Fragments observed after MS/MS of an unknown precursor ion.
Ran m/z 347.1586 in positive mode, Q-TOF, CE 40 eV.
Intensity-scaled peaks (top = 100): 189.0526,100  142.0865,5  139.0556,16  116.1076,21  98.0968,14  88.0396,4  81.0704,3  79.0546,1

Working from [M+H]+: M = 347.1586 - 1.0073 = 346.1513 Da.
Mass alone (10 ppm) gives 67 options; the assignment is C16H21F3N2O3, error +2.6 ppm, RDBE 6.
What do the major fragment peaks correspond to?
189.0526 C9H8F3O+, loss of C7H14N2O2
142.0865 C7H12NO2+, loss of C9H10F3NO
116.1076 C6H14NO+, loss of C10H8F3NO2
98.0968 C6H12N+, loss of C10H10F3NO3
Give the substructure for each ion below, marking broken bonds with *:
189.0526 *C(c1ccc(OC)cc1)C(F)(F)F
142.0865 *C(=O)N1CCCC(CO)C1
116.1076 *N1CCCC(CO)C1
98.0968 *CC1CCCN(*)C1
Structure: c1cc(OC)ccc1C(NC(=O)N1CCCC(CO)C1)C(F)(F)F (C16H21F3N2O3).
